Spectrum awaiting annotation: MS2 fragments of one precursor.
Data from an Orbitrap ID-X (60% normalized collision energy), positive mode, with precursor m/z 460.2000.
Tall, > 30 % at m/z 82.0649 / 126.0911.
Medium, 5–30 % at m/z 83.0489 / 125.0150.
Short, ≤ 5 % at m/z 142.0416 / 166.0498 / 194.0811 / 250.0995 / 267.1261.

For [M+H]+ the neutral molecule weighs 460.2000 - 1.0073 = 459.1927.
Formula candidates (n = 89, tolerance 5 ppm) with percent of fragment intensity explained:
C19H27F2N5O6 -0.5 ppm, 100%
C24H30ClN3O4 +0.5 ppm, 100%
C23H30N3O5P +0.9 ppm, 100%
Spectrum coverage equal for C24H30ClN3O4 and C19H27F2N5O6. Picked C24H30ClN3O4, +0.5 ppm, RDBE 11.
Assigned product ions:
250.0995 C14H17ClNO+, loss of C10H14N2O3
166.0498 C8H8NO3+, loss of C16H23ClN2O
126.0911 C7H12NO+, loss of C17H19ClN2O3
125.0150 C7H6Cl+, loss of C17H25N3O4; chlorobenzyl
83.0489 C5H7O+, loss of C19H24ClN3O3
82.0649 C5H8N+, loss of C19H23ClN2O4
Formula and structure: C24H30ClN3O4; CCOC(=O)c1c(C)[nH]c(C(=O)N2CCC(CC(=O)NCc3ccccc3Cl)CC2)c1C
